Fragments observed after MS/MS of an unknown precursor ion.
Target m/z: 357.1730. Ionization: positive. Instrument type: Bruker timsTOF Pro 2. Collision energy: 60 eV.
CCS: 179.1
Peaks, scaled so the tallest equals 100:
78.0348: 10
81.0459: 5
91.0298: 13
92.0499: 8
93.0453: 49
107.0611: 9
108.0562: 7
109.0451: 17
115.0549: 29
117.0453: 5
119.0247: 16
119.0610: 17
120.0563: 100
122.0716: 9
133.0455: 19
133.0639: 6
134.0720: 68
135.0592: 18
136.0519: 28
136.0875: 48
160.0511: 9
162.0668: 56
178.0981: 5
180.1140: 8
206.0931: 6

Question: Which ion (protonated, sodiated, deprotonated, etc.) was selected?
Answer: [M+H]+
Question: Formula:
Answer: C19H21FN4O2
Question: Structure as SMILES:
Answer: O=C(Nc1cccnc1N1CCOCC1)NC1CC1c1cccc(F)c1
